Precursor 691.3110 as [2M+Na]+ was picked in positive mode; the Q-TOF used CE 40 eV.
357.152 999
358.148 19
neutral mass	334.1617
formula	C14H21F3N4O2
